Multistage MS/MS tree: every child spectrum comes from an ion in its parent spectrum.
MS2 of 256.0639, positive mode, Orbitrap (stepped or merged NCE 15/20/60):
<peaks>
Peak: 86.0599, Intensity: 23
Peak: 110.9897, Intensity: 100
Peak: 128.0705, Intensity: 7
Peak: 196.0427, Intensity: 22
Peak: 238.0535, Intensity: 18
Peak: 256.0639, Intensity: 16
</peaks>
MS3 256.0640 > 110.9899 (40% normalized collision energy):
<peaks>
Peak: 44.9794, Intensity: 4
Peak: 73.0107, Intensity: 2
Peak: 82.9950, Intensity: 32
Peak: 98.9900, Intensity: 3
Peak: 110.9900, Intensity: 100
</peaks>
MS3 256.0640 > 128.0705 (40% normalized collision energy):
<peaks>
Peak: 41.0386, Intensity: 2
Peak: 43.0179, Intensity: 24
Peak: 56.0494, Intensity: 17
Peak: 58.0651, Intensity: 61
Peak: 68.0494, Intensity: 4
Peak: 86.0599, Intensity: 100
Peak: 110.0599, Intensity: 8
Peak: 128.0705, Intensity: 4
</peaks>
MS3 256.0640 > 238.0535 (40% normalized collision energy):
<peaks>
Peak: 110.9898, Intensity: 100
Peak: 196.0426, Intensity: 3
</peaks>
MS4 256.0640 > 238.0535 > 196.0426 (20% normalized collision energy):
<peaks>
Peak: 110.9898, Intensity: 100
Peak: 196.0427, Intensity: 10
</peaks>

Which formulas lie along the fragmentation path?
C11H14NO4S+ -(C6H11NO3)-> C5H3OS+
C11H14NO4S+ -(C5H4O2S)-> C6H10NO2+
C11H14NO4S+ -(H2O)-> C11H12NO3S+ -(C2H2O)-> C9H10NO2S+
Question: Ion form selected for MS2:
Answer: [M+H]+
Question: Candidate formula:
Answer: C11H13NO4S
Question: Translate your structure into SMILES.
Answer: O=C(O)CC1COCCN1C(=O)c1cccs1
